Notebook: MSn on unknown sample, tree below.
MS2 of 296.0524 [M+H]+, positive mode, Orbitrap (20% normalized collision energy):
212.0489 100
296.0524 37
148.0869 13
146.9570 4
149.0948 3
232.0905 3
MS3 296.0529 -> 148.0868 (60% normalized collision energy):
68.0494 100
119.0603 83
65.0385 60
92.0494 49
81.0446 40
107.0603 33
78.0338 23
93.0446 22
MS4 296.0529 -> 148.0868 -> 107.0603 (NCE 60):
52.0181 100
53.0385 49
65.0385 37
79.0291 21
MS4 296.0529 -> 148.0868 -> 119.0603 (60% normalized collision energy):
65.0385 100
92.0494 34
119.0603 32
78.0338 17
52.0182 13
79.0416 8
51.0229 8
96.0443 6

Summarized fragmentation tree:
C12H14N3O2S2+ -(C4H4O2S2)-> C8H10N3+ -(C2H3N)-> C6H7N2+
C12H14N3O2S2+ -(C4H4O2S2)-> C8H10N3+ -(CH3N)-> C7H7N2+
Q: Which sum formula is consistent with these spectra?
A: C12H13N3O2S2
Q: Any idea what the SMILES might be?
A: O=S(=O)(c1cccs1)N1CCC(c2cnccn2)C1
